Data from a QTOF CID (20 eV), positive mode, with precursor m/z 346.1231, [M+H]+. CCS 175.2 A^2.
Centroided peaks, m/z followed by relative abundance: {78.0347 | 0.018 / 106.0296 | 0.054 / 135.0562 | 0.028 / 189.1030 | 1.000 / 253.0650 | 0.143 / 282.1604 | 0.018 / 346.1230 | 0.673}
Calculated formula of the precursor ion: C17H20N3O3S+
Annotation, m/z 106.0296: C6H4NO+
Neutral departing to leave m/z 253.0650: C6H7N
Determine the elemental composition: C17H19N3O3S
Putative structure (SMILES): O=C(c1ccccn1)N1CCCC(S(=O)(=O)Nc2ccccc2)C1
